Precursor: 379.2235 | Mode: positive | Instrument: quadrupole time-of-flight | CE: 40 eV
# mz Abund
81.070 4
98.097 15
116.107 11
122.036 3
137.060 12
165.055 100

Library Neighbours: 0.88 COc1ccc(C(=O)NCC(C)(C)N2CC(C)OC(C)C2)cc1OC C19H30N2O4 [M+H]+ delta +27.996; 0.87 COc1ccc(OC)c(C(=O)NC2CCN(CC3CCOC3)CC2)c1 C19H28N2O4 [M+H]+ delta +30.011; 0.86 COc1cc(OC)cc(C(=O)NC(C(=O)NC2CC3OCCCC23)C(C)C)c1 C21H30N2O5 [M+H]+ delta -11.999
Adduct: [M+H]+
Formula: C20H30N2O5
Fragments: 165.055 C9H9O3+, 137.060 C8H9O2+, 116.107 C6H14NO+, 98.097 C6H12N+, 81.070 C6H9+
Groups: amide, alcohol, methoxy, benzene ring
Smiles: COc1cc(OC)cc(C(=O)NC(C(=O)NC2CCCCC2O)C(C)C)c1
